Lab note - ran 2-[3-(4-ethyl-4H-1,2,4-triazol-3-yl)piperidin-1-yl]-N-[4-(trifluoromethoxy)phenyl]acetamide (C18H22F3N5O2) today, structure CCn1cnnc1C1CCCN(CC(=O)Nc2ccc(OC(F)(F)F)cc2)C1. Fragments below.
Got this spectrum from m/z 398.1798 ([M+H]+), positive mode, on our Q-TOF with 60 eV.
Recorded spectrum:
96.0564 (26) 96.0815 (21) 120.0565 (2) 122.0724 (23) 124.0880 (100)
136.0880 (3) 150.1037 (67) 152.1194 (4) 164.1092 (6) 190.0486 (27)
193.1461 (11)
